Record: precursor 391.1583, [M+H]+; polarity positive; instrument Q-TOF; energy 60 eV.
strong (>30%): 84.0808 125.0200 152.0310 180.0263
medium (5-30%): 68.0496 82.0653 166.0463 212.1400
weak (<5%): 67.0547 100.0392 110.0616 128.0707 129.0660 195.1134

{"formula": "C19H20F2N4O3", "groups": "amide; secondary amine; carbamate; benzene ring; indole; piperidine; pyrrolidine", "smiles": "O=C(c1cc2c(F)c(F)ccc2[nH]1)N1CCC(N2C(=O)OC3CNCC32)CC1"}
